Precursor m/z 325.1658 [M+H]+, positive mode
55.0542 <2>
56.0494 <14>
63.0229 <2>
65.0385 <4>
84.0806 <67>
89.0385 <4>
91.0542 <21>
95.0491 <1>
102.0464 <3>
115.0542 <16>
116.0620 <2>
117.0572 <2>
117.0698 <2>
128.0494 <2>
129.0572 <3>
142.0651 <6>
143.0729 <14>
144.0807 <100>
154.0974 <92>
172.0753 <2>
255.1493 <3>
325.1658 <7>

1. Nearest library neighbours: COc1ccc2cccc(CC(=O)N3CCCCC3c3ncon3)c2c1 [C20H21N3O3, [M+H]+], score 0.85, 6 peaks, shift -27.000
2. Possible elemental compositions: C18H20N4O2 (-0.3 ppm), C15H24ClF3N2 (+1.6 ppm), C13H23F3N4S (-3.2 ppm), C15H21FN4O3 (-3.8 ppm); 18 CHNOPSFCl formulas within 5 ppm
3. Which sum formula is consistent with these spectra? C18H20N4O2
4. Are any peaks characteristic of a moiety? 84.0806 = tetrahydropyridinium (piperidine type)
5. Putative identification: 2-(7-methyl-1H-indol-3-yl)-1-[2-(1,2,4-oxadiazol-3-yl)piperidin-1-yl]ethan-1-one
6. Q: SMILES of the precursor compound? Cc1cccc2c(CC(=O)N3CCCCC3c3ncon3)c[nH]c12
7. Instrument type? Orbitrap ID-X, MSn scans merged into one pseudo-MS2
8. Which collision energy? merged NCE 20/30/40/60
